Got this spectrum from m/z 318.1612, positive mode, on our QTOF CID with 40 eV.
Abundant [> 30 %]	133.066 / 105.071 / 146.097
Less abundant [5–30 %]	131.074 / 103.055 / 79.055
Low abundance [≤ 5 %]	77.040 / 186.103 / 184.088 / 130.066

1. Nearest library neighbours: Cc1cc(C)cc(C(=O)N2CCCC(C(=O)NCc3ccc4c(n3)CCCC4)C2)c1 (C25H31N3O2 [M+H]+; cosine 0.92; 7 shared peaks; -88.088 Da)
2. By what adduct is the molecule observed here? [M+H]+
3. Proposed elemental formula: C20H19N3O
4. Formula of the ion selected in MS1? C20H20N3O+
5. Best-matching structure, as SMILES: c1ccc(C)c(C)c1C(=O)N(C)c1ccc(-c2ccccc2)nn1
6. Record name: N,2,3-trimethyl-N-(6-phenylpyridazin-3-yl)benzamide
